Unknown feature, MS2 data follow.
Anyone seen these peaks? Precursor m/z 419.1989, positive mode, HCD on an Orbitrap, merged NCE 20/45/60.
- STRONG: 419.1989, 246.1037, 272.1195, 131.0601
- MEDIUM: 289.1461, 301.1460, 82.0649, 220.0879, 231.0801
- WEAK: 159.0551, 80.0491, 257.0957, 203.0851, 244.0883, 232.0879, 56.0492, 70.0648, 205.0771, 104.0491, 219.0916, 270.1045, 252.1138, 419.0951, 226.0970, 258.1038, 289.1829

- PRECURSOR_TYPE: [M+H]+
- Which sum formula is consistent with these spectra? C23H23FN6O
- Groups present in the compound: methoxy; tertiary amine; aniline nitrogen; benzene ring; piperazine; imidazole; pyrimidine
- Proposed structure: COc1ccc(-c2ncnc(N3CCN(Cc4nc5ccccc5[nH]4)CC3)c2F)cc1
